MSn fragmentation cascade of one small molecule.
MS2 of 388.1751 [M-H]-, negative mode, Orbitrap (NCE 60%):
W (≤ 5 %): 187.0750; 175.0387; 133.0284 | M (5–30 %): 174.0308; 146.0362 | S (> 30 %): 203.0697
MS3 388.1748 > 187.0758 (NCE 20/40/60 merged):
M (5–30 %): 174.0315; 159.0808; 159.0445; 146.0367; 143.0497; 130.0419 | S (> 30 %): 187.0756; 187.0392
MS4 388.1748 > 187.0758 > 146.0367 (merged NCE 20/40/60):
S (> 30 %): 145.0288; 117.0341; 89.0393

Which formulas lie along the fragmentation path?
C21H26NO6- -(C9H15NO4)-> C12H11O2- -(C3H5)-> C9H6O2-
1. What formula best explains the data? C21H27NO6
2. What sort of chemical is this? Organic acids and derivatives / Carboxylic acids and derivatives
3. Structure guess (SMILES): CCCc1cc(=O)oc2cc(OC(C)C(=O)NC(CC(C)C)C(=O)O)ccc12
